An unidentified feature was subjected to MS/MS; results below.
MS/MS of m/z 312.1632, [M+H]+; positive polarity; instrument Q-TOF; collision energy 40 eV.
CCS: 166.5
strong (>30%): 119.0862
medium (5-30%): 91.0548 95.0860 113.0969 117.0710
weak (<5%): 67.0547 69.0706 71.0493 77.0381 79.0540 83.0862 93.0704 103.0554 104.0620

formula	C16H25NO3S
smiles	Cc1cc(C)c(S(=O)(=O)NC(C)C2CCOCC2)c(C)c1
